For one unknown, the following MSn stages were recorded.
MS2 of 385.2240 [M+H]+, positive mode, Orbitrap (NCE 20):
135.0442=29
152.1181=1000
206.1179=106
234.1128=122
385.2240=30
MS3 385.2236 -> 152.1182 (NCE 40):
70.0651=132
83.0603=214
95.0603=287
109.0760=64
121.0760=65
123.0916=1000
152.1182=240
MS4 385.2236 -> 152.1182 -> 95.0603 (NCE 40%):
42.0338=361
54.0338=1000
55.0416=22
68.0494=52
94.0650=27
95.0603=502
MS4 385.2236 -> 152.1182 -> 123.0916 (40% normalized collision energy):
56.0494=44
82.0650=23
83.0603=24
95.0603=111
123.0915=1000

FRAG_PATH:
C21H29N4O3+ -(C13H15NO3)-> C8H14N3+ -(C3H7N)-> C5H7N2+
C21H29N4O3+ -(C13H15NO3)-> C8H14N3+ -(CH3N)-> C7H11N2+
Write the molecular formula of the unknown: C21H28N4O3. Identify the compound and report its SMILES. COc1ccccc1C(=O)NC(C(=O)N1CCC(c2nccn2C)C1)C(C)C.
